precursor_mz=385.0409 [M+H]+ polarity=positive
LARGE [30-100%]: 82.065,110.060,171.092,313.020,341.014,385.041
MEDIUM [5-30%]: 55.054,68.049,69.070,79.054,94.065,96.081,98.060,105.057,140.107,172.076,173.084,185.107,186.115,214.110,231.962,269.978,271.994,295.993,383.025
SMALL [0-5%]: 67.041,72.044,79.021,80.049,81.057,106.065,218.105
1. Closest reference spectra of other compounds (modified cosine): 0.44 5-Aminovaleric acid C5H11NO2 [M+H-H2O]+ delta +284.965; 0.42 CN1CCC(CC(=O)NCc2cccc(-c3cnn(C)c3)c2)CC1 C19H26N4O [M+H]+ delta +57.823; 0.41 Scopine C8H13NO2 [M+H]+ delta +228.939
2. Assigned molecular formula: C15H17IN2O2
3. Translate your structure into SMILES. O=C1C(N2CCOCC2)=CCCN1c1ccc(I)cc1
4. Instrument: Orbitrap ID-X
5. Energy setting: 45% (normalized)
